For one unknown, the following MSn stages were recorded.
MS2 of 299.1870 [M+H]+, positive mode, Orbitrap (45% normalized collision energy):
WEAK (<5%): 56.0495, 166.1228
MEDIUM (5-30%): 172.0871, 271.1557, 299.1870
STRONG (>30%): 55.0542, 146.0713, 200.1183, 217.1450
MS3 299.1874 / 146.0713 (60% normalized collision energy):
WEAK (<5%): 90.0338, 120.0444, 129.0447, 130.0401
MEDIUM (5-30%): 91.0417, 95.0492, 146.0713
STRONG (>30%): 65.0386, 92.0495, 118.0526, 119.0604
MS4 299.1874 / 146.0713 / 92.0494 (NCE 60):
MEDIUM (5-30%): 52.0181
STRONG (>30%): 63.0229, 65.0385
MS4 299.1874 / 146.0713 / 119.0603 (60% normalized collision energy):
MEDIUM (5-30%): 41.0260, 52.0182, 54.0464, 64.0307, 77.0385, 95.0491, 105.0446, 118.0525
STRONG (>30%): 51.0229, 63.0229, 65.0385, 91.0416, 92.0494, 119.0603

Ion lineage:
C17H23N4O+, minus C9H15NO gives C8H8N3+, minus C2H2N2 gives C6H6N+
C17H23N4O+, minus C9H15NO gives C8H8N3+, minus CHN gives C7H7N2+
Provide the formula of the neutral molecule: C17H22N4O. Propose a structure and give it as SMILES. C1CCC1C(=O)NC1CCN(c2nc3ccccc3[nH]2)CC1.
